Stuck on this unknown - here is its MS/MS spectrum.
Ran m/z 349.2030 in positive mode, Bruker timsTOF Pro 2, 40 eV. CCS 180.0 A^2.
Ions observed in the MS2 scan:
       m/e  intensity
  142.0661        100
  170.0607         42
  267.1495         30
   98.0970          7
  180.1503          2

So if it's [M+H]+, the molecule itself is 349.2030 - 1.0073 = 348.1957 Da.
Formula: C21H24N4O, +2.0 ppm, RDBE 12 (one of 34 candidates at 10 ppm).
Subformula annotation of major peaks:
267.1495 C17H19N2O+, loss of C4H6N2
170.0607 C11H8NO+, loss of C10H17N3
142.0661 C10H8N+, loss of C11H17N3O
98.0970 C6H12N+, loss of C15H13N3O
Matched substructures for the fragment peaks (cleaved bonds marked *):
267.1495 *CC1CCCCN1C(=O)Cc1cccc2cccnc12
170.0607 *C(=O)Cc1cccc2cccnc12
142.0661 *Cc1cccc2cccnc12
98.0970 *CC1CCCCN1*
Everything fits Cc1cnn(CC2CCCCN2C(=O)Cc2cccc3cccnc23)c1, a C21H24N4O molecule.
